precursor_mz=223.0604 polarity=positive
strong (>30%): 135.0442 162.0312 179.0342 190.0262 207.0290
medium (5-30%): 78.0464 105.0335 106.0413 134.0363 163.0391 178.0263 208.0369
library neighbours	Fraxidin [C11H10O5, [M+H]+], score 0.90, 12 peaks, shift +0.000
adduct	[M+H]+
candidate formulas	C7H6F4N4 (+1.2 ppm), C11H10O5 (+1.4 ppm), C12H14S2 (-2.6 ppm); 6 CHNOPSFCl formulas within 5 ppm
formula	C11H10O5
fragments	207.0290 C10H7O5+, 190.0262 C10H6O4+, 179.0342 C9H7O4+, 162.0312 C9H6O3+, 135.0442 C8H7O2+
class	Hydroxycoumarins
name	Isofraxidin
smiles	COc1cc2ccc(=O)oc2c(OC)c1O
instrument	Orbitrap ID-X
collision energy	NCE 45
